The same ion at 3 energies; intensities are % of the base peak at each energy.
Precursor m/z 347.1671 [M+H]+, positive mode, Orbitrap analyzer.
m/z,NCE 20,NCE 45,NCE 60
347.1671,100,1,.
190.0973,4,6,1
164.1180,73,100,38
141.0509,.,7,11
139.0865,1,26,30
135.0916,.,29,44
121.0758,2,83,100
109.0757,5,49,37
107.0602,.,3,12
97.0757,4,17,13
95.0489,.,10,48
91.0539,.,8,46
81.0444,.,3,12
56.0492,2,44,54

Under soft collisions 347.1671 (C18H21F2N4O+) leads; under hard collisions 121.0758 (C7H9N2+) leads.
- MS2 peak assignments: 164.1180 C9H14N3+, 141.0509 C8H7F2+, 135.0916 C8H11N2+, 121.0758 C7H9N2+, 109.0757 C6H9N2+, 107.0602 C6H7N2+, 91.0539 C7H7+, 81.0444 C4H5N2+
- Predicted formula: C18H20F2N4O
- Molecular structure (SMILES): O=C(NC(c1ccccc1)C(F)F)N1CCn2nc(C3CC3)cc2C1
